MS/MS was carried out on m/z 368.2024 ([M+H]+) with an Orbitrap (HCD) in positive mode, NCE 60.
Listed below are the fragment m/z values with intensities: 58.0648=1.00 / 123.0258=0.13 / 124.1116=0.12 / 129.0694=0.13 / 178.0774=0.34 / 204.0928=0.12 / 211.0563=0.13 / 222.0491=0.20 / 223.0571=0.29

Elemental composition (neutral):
C23H29NOS
Which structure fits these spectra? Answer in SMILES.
CN(C)CC1CCCCC1C1(O)c2ccccc2CSc2ccccc21
